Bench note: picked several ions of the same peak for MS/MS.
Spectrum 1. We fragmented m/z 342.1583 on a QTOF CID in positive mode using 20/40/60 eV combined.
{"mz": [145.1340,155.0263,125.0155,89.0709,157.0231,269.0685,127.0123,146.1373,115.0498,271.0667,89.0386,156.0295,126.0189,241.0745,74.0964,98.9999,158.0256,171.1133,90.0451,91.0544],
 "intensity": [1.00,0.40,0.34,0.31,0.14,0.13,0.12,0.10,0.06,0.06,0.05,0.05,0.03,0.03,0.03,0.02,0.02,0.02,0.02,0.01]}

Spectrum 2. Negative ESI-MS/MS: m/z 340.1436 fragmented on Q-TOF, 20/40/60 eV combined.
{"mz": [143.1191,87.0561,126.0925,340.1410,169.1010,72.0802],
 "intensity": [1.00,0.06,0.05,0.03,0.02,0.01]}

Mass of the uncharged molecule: 341.1510 from 342.1583 as [M+H]+, 341.1509 from 340.1436 as [M-H]-.
Q: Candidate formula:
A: C16H24ClN3O3
Q: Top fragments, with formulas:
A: from the [M+H]+ precursor, 269.0685 C12H14ClN2O3+, 155.0263 C8H8ClO+, 145.1340 C7H17N2O+, 125.0155 C7H6Cl+, 89.0709 C3H9N2O+
Q: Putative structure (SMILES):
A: COc1cc(Cl)ccc1CNC(=O)NC(C)C(=O)NC(C)(C)C
